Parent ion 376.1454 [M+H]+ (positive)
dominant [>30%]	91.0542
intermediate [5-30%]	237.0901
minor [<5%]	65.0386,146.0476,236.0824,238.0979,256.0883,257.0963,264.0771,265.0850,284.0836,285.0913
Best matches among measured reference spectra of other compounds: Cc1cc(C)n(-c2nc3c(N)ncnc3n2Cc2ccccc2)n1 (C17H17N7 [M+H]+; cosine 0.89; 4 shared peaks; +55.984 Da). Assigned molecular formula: C22H18FN3O2. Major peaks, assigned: 256.0883 C14H11FN3O+, 91.0542 C7H7+. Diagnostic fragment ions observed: 91.0542 = benzyl/tropylium. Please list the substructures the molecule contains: phenol, aniline nitrogen, benzene ring, pyrimidine, aryl fluoride. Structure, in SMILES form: c1ccccc1COc1ccc2c(Nc3cc(O)c(C)cc3F)ncnc2c1. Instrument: Orbitrap ID-X. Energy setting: NCE 60%.
